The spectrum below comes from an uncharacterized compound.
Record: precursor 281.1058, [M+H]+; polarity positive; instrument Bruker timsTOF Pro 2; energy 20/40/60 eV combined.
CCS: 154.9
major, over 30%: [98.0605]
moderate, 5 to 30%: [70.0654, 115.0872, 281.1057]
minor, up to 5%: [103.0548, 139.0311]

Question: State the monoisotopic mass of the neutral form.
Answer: 280.0979
Question: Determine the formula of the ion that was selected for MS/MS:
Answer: C14H18ClN2O2+
Question: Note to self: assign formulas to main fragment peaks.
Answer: 115.0872 C5H11N2O+; 98.0605 C5H8NO+; 70.0654 C4H8N+
Question: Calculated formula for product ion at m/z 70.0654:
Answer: C4H8N+
Question: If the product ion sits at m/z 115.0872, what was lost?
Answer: C9H7ClO
Question: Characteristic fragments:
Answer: 70.0654 = pyrrolinium (proline/pyrrolidine immonium)
Question: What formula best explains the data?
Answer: C14H17ClN2O2
Question: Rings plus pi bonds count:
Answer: 7
Question: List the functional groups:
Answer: amide, lactam, benzene ring, aryl chloride
Question: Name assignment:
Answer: 3-(3-chlorophenyl)-N-(1-methyl-5-oxopyrrolidin-3-yl)propanamide
Question: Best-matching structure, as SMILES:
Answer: CN1CC(NC(=O)CCc2cccc(Cl)c2)CC1=O
